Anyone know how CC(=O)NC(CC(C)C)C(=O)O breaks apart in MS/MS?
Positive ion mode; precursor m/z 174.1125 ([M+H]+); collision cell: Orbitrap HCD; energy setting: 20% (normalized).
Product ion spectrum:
- large, over 30%: 86.096 [C5H12N+]
- medium, 5 to 30%: 132.102 [C6H14NO2+]	128.107 [C7H14NO+]
